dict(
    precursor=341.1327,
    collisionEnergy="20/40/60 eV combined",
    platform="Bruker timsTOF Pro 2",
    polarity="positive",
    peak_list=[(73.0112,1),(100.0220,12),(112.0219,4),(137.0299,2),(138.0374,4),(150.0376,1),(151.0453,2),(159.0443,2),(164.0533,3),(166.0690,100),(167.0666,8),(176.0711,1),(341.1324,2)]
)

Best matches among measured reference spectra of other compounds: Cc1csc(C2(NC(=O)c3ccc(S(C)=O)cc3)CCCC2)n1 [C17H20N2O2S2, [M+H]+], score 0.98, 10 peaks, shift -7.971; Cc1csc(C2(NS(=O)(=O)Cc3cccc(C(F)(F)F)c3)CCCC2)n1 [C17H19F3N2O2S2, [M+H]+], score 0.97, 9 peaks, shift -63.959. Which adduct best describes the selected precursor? [M+H]+. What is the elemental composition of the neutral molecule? C19H20N2O2S. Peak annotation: 166.0690 C9H12NS+, 138.0374 C7H8NS+, 100.0220 C4H6NS+. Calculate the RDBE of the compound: 11. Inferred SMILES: Cc1csc(C2(NC(=O)c3oc4ccccc4c3C)CCCC2)n1.
